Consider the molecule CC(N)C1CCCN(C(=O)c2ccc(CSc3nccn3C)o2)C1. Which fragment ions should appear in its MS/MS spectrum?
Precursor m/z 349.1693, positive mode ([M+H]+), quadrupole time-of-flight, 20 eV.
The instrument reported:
• 109.029	19
• 110.097	7
• 115.033	7
• 153.103	17
• 218.118	100
• 235.145	34
• 349.169	36
CCS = 182.8
